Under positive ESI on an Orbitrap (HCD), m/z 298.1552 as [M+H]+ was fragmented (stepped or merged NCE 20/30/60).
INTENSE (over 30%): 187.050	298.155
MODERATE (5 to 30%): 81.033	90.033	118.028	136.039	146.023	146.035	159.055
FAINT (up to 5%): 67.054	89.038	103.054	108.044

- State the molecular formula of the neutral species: C17H19N3O2
- Which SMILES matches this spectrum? Cc1nnc(-c2ccc(C(=O)N3CCC(C4CC4)C3)cc2)o1
